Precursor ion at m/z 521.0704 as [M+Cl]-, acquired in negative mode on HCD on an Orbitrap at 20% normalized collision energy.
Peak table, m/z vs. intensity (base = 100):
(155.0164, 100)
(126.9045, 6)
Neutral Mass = 486.1016
Formula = C24H23ClN2O5S
Smiles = Cc1ccc(S(=O)(=O)N(CC(=O)Nc2ccc3c(c2)OCCO3)Cc2ccc(Cl)cc2)cc1
Name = 2-{(4-chlorobenzyl)[(4-methylphenyl)sulfonyl]amino}-N-(2,3-dihydro-1,4-benzodioxin-6-yl)acetamide
